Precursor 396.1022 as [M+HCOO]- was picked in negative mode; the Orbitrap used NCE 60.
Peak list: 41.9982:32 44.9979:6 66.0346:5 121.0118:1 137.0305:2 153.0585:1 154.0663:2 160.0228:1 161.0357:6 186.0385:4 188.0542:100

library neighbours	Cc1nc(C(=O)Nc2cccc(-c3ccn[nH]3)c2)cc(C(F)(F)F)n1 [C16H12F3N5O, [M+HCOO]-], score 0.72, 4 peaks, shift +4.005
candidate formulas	C19H17N3O2S (-0.4 ppm), C10H19FN7O2PS (-0.7 ppm), C17H11F2N7 (-1.1 ppm), C12H22F4NO2PS (-1.4 ppm), C9H23FN3O6PS (+3.1 ppm); 43 CHNOPSFCl formulas within 5 ppm
formula	C19H17N3O2S
fragments	188.0542 C11H10NS-, 161.0357 C8H5N2O2-, 41.9982 CNO-
groups	amide, benzene ring, thiophene
smiles	NC(=O)c1cccc(NC(=O)c2c(-n3cccc3)sc3c2CCC3)c1
